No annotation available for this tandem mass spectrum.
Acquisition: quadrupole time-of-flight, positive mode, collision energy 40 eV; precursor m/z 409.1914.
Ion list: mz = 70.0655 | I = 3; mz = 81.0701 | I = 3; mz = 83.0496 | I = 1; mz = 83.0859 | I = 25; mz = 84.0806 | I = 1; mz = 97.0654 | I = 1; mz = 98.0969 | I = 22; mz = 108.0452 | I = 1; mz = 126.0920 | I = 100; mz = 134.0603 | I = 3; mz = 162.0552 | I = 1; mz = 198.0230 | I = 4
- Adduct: [M+H]+
- Top-ranked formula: C19H28N4O4S
- What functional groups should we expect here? amide, sulfonamide, urea, benzene ring, piperazine
- Proposed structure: CC(=O)Nc1ccc(S(=O)(=O)N2CCN(C(=O)N3CCCCCC3)CC2)cc1
